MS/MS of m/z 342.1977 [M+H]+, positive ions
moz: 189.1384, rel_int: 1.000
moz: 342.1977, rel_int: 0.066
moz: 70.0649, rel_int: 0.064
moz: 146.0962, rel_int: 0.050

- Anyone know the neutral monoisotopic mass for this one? 341.1903
- Formula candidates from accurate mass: C20H24FN3O (+0.2 ppm), C12H31N5O2S2 (-4.4 ppm), C16H33Cl2NO2 (+4.7 ppm); 15 CHNOPSFCl formulas within 5 ppm
- What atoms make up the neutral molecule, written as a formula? C20H24FN3O
- Putative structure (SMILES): O=C(CCN1CCN(c2ccccc2C)CC1)Nc1ccc(F)cc1
- State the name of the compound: N-(4-fluorophenyl)-3-[4-(2-methylphenyl)piperazin-1-yl]propanamide
- Instrument: Orbitrap ID-X
- Which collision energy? NCE 30%
